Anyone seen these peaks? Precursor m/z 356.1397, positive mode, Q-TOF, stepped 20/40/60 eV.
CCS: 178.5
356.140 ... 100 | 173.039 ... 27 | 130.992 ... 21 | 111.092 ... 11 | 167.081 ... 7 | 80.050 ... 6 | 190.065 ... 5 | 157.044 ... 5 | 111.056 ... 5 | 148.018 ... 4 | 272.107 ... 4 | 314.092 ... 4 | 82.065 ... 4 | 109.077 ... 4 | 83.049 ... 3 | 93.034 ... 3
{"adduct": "[M+H]+", "neutral_mass": "355.1314", "candidate_formulas": "C12H15F2N9O2 (+2.1 ppm), C14H21N5O4S (+2.8 ppm), C9H19F2N9O2S (-7.4 ppm), C10H23FN7O2PS (-8.8 ppm); 72 CHNOPSFCl formulas within 10 ppm", "formula": "C14H21N5O4S", "precursor_ion": "C14H22N5O4S+", "groups": "sulfonamide, imidazole", "smiles": "Cc1noc(C2CCC(CNS(=O)(=O)c3cn(C(C)C)cn3)O2)n1"}
